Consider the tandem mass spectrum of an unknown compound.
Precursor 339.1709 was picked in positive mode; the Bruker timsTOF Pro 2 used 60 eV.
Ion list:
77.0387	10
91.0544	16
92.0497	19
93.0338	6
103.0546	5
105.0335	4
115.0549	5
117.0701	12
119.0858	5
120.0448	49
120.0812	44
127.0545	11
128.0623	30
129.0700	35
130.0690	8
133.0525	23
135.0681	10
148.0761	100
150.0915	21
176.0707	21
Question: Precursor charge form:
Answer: [M+H]+
Question: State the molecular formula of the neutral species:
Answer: C20H22N2O3
Question: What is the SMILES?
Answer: CN1CCOc2ccc(C(=O)NC3c4ccccc4CCC3O)cc21
